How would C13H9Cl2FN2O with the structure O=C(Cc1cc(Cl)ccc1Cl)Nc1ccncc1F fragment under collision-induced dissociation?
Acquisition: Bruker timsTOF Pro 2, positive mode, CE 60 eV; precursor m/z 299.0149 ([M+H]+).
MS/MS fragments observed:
peak_mz = [86.0402, 89.0392, 93.0453, 96.0250, 99.0003, 113.0516, 123.0003, 124.0081, 132.9610, 158.9774]
relInt = [3, 4, 4, 11, 2, 100, 10, 6, 2, 35]
ion = ["", "", "", "C5H3FN+", "", "C5H6FN2+", "", "", "", ""]
